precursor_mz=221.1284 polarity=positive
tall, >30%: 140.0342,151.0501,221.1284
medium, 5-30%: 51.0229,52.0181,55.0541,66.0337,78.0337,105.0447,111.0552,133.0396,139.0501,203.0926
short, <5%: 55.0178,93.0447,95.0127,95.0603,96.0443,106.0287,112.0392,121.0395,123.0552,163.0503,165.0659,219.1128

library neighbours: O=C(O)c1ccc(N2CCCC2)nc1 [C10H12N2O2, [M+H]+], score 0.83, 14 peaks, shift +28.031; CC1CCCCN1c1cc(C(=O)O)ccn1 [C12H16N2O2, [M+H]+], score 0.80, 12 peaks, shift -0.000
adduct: [M+H]+
neutral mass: 220.1212
candidate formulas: C12H16N2O2 (-0.2 ppm), C7H17ClN6 (+3.6 ppm)
formula: C12H16N2O2
smiles: C1CCCCN(c2ccc(C(=O)O)cn2)C1
instrument: Orbitrap ID-X, MSn scans merged into one pseudo-MS2
collision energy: merged NCE 20/40/45/60
